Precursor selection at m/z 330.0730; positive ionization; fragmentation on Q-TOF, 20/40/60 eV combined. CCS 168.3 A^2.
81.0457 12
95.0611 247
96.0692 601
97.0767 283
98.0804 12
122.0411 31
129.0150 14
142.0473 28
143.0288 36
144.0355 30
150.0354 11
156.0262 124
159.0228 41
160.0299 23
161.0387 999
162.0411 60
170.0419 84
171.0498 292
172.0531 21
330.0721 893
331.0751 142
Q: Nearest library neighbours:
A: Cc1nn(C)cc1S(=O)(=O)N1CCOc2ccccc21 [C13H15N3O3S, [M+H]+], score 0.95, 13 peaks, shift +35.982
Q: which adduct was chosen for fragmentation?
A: [M+H]+
Q: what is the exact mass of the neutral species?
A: 329.0646
Q: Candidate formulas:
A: C8H8F5N7O2 (-0.7 ppm), C13H13F2N3O3S (+3.5 ppm), C12H15ClF3NO4 (+4.7 ppm), C8H11F4N7OS (-7.5 ppm), C11H21FNO3PS2 (-8.3 ppm); 82 CHNOPSFCl formulas within 10 ppm
Q: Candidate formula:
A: C13H13F2N3O3S
Q: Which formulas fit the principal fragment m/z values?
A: 170.0419 C8H6F2NO+; 156.0262 C7H4F2NO+; 97.0767 C5H9N2+; 96.0692 C5H8N2+
Q: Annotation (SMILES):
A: Cc1c(S(=O)(=O)N2CCOc3c2ccc(F)c3F)cnn1C
